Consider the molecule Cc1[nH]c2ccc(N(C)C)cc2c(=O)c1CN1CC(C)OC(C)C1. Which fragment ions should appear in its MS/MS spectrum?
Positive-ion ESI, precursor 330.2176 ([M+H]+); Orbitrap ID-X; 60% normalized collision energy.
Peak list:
BIG PEAKS, above 30% of base peak: [215.118 [C13H15N2O+]]
MID-SIZE PEAKS, 5-30%: [84.080 [C5H10N+], 187.123 [C12H15N2+], 200.094 [C12H12N2O+]]
SMALL PEAKS, below 5%: [55.054 [C4H7+], 56.049 [C3H6N+], 67.054 [C5H7+], 161.107 [C10H13N2+], 172.099 [C11H12N2+], 199.087 [C12H11N2O+]]
